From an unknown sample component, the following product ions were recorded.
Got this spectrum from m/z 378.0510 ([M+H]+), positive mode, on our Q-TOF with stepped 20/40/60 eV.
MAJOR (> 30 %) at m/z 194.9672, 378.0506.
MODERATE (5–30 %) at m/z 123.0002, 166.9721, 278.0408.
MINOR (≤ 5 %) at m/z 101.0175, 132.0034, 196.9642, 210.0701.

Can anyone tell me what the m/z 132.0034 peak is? C8H4S+
How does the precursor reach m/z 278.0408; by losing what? C3H4N2S
Give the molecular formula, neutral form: C17H16ClN3OS2
What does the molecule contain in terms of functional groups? amide, benzene ring, piperidine, thiophene, thiazole, aryl chloride
Annotated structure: O=C(c1sc2ccccc2c1Cl)N1CCC(Nc2nccs2)CC1
